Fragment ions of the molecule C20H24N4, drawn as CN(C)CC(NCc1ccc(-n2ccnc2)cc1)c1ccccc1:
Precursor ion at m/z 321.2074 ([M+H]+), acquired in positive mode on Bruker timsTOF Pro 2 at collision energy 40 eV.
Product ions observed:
{"mz": [91.055,105.070,132.082,133.089,146.096,147.102,148.113,157.076,158.086], "intensity": [53,158,34,484,27,22,999,128,87]}
Collision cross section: 185.8
